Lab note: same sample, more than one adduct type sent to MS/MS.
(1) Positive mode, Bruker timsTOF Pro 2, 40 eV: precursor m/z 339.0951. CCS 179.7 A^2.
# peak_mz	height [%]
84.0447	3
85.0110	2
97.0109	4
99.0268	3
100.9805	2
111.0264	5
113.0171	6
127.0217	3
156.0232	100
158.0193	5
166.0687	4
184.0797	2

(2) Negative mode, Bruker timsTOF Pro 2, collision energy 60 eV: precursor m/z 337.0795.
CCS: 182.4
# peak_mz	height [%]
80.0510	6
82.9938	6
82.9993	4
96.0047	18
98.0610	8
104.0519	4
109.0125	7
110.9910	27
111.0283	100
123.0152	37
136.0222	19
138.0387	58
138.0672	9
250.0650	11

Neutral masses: 338.0878 from 339.0951 as [M+H]+; 338.0868 from 337.0795 as [M-H]-.
Q: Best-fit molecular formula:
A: C14H18N4O2S2
Q: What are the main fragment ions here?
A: from the [M-H]- precursor, 138.0387 C7H8NS-, 136.0222 C7H6NS-, 123.0152 C6H5NS-, 111.0283 C6H7S-, 110.9910 C5H3OS-
Q: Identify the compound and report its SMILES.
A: CCc1nnc(NC(=O)N2CC(C)OC(c3ccsc3)C2)s1
